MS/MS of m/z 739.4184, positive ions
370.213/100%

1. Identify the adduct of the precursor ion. [2M+H]+
2. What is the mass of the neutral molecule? 369.2052
3. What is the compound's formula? C21H27N3O3
4. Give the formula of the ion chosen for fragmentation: C42H55N6O6+
5. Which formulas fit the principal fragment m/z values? 370.213 C21H28N3O3+
6. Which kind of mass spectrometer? Bruker timsTOF Pro 2
7. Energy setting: 20 eV
8. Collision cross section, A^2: 278.0
